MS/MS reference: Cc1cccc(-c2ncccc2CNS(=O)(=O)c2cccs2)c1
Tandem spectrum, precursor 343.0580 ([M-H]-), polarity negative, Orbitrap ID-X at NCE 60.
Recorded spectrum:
63.9618 32 O2S-
64.9697 95 HO2S-
65.0140 7
82.9954 100 C4H3S-
96.9987 8
135.0194 9
146.9572 12
168.0811 30 C12H10N-
